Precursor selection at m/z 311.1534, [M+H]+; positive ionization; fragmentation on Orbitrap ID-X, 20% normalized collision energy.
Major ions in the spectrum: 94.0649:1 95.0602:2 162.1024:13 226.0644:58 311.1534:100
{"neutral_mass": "310.1463", "formula": "C14H22N4O2S", "fragments": "226.0644 C9H12N3O2S+; 162.1024 C9H12N3+", "smiles": "O=S(=O)(N1CCCCC1)N1CCN(c2ccccn2)CC1"}
